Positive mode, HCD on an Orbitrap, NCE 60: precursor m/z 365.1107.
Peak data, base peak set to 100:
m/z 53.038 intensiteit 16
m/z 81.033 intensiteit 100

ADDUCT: [M+H]+
FRAGMENTS: 81.033 C5H5O+, 53.038 C4H5+
FORMULA: C18H15F3N2O3
SMILES: CCOC(=O)c1cnc2c(C(F)(F)F)cccc2c1NCc1ccco1
